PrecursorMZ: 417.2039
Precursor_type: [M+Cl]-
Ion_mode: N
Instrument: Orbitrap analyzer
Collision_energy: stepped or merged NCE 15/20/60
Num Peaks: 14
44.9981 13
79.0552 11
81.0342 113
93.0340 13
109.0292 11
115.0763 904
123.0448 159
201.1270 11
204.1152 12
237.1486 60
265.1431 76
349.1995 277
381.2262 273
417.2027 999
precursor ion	C21H34ClO6-
fragments	381.2262 C21H33O6-, 349.1995 C20H29O5-, 265.1431 C15H21O4-, 237.1486 C14H21O3-, 123.0448 C7H7O2-, 115.0763 C6H11O2-, 81.0342 C5H5O-
formula	C21H34O6
rdbe	5
class	Naphthofurans
groups	ester; alcohol
smiles	CCCCCC(=O)OC1C=C2COC(O)C2(O)C2(C)C(O)CCC(C)(C)C12
